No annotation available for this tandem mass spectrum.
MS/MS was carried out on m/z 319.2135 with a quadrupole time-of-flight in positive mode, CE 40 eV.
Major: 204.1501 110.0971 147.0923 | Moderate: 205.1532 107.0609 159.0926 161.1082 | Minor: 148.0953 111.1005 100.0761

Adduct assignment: [M+H]+. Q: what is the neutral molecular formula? C17H26N4O2. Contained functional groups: amide, tertiary amine, aniline nitrogen, pyridine, morpholine, pyrrolidine. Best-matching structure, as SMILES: CC(C(=O)N1CCOCC1)N1CCC(CNc2ccccn2)C1. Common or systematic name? 1-(morpholin-4-yl)-2-(3-{[(pyridin-2-yl)amino]methyl}pyrrolidin-1-yl)propan-1-one.
